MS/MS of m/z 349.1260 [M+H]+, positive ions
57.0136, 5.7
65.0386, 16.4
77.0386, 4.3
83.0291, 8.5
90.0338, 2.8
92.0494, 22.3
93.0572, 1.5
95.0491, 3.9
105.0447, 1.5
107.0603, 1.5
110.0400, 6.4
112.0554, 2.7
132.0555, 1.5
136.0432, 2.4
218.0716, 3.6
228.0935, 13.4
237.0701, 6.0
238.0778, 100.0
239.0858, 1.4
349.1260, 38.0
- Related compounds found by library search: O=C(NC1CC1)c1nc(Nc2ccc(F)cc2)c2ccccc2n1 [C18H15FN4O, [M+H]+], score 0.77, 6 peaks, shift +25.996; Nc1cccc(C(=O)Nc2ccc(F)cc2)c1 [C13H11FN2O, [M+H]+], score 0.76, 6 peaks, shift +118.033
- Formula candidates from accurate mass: C20H14F2N4 (+0.2 ppm), C10H12F4N10 (+1.4 ppm), C12H18F2N6O2S (+2.1 ppm), C12H21N4O6P (-3.3 ppm), C17H21ClN4S (+3.4 ppm); 43 CHNOPSFCl formulas within 5 ppm
- Which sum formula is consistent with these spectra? C20H14F2N4
- Elucidated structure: c12ccccc1nc(Nc1ccc(F)cc1)c(Nc1ccc(F)cc1)n2
- Which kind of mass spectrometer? Orbitrap ID-X, MSn scans merged into one pseudo-MS2
- Collision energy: NCE 20/40/60 merged
